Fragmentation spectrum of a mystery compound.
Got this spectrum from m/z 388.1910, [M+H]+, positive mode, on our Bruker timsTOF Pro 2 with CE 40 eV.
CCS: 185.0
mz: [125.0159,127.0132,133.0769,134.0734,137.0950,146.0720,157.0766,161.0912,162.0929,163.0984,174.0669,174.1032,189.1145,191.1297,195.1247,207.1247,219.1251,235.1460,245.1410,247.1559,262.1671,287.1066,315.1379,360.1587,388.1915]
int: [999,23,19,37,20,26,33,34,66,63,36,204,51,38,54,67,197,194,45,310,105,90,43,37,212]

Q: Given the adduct [M+H]+, what is the neutral mass? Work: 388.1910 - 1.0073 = 387.1837 Da.
Formula: C20H26ClN5O, +2.9 ppm, RDBE 10 (one of 76 candidates at 10 ppm).
Fragment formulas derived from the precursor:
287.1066 C15H16ClN4+, loss of C5H11NO
262.1671 C13H20N5O+, loss of C7H7Cl
247.1559 C13H19N4O+, loss of C7H8ClN
174.1032 C10H12N3+, loss of C10H15ClN2O
125.0159 C7H6Cl+, loss of C13H21N5O; chlorobenzyl
Annotated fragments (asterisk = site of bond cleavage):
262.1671 *NC1CCN(c2nc(C(=O)N(C)C)nc(C)c2C)C1
247.1559 *C1CCN(c2nc(C(=O)N(C)C)nc(C)c2C)C1
174.1032 *c1nc(C)c(C)c(N2CCC(*)C2)n1
125.0159 *Cc1ccc(Cl)cc1
These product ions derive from Cc1nc(C(=O)N(C)C)nc(N2CCC(NCc3ccc(Cl)cc3)C2)c1C, molecular formula C20H26ClN5O.
